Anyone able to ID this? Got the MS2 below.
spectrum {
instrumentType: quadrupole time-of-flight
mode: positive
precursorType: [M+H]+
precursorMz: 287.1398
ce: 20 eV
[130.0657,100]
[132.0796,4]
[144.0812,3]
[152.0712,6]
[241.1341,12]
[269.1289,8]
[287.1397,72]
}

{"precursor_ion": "C16H19N2O3+", "fragments": "269.1289 C16H17N2O2+, 241.1341 C15H17N2O+, 152.0712 C8H10NO2+, 132.0796 C9H10N+, 130.0657 C9H8N+", "neutral_losses": "H2O (water) to 269.1289, CH2O2 (formic acid (or H2O + CO)) to 241.1341", "formula": "C16H18N2O3", "rdbe": "9", "smiles": "O=C(O)C1CCCN(C(=O)Cn2ccc3ccccc32)C1"}
